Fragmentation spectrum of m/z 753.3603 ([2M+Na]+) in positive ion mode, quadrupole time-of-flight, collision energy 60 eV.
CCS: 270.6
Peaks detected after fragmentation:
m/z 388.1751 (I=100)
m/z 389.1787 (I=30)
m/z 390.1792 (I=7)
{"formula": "C20H23N5O2", "fragments": "388.1751 C20H23N5NaO2+"}
